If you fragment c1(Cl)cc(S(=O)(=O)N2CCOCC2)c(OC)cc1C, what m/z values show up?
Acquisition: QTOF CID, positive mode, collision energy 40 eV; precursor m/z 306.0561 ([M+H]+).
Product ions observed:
> 30 % at m/z 91.0543 [C7H7+] 125.0156 [C7H6Cl+].
5–30 % at m/z 86.0603 [C4H8NO+] 89.0387 [C7H5+] 107.0495 [C7H7O+] 108.0569 140.0027.
Ion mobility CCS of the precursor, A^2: 161.3
